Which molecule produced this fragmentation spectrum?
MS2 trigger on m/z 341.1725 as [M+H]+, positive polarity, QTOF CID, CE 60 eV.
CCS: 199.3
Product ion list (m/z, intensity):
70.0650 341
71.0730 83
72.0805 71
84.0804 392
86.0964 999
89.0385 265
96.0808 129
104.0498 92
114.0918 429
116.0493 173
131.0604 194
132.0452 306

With [M+H]+ as the ion type, we get M = 341.1725 - 1.0073 = 340.1652.
Formula: C17H20N6O2, +1.3 ppm, RDBE 11 (one of 48 candidates at 10 ppm).
MS2 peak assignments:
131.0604 C8H7N2+, loss of C9H14N4O2
114.0918 C6H12NO+, loss of C11H9N5O
96.0808 C6H10N+, loss of C11H11N5O2
89.0385 C7H5+, loss of C10H16N6O2
86.0964 C5H12N+, loss of C12H9N5O2
84.0804 C5H10N+, loss of C12H11N5O2
70.0650 C4H8N+, loss of C13H13N5O2
Cleaved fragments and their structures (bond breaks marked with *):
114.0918 *C1CN(C)CC(C)O1
89.0385 *Cc1ccc(*)cc1
86.0964 *CN(C)CC(*)C
84.0804 *CN(C)CC(*)C
Result: (2R,6R)-2,4-dimethyl-6-(3-{4-[(1H-1,2,4-triazol-1-yl)methyl]phenyl}-1,2,4-oxadiazol-5-yl)morpholine | C17H20N6O2 | CC1CN(C)CC(c2nc(-c3ccc(Cn4cncn4)cc3)no2)O1
